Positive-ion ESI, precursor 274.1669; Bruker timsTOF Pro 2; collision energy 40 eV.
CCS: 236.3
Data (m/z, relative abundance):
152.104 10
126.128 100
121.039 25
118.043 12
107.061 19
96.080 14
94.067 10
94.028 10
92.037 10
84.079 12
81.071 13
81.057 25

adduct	[M+H]+
formula	C14H19N5O
name	2-ethyl-1-{[1,2,3,4]tetrazolo[1,5-a]pyridine-6-carbonyl}azepane
smiles	C(C)C1CCCCCN1C(=O)c1ccc2nnnn2c1
